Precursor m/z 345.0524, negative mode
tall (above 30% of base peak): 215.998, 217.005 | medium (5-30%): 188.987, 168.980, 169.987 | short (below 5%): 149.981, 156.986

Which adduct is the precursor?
[M-H]-
Which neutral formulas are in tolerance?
C14H13F3N2O3S (-0.6 ppm), C22H15ClS (+4.0 ppm), C24H10O3 (-9.6 ppm); 124 CHNOPSFCl formulas within 10 ppm
Which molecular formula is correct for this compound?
C14H13F3N2O3S
Substructures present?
amide; benzene ring; thiazole; trifluoromethyl
Structural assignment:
CC1OCCOC1C(=O)Nc1nc2c(C(F)(F)F)cccc2s1
What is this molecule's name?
rac-(2R,3R)-3-methyl-N-[4-(trifluoromethyl)-1,3-benzothiazol-2-yl]-1,4-dioxane-2-carboxamide
MS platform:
Bruker timsTOF Pro 2
Collision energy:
60 eV
Collision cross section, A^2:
173.9
